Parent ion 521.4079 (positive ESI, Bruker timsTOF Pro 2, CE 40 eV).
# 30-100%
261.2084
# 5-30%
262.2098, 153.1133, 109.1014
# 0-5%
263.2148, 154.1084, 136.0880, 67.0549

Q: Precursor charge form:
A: [2M+H]+
Q: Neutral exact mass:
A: 260.2001
Q: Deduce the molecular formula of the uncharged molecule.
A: C15H24N4
Q: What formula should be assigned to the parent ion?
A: C30H49N8+
Q: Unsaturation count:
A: 6
Q: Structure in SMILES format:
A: Cc1nnc2n1CC(NC(C)C1CC1C1CC1)CC2
